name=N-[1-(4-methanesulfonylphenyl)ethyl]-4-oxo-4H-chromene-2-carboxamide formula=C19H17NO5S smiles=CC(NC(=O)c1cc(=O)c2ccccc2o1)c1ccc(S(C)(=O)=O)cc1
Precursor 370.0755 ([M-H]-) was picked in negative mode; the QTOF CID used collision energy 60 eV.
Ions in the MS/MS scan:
strong (>30%): 101.0404 145.0298
medium (5-30%): 77.0404 78.9858 117.0354 139.9941 155.0179
CCS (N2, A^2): 194.5
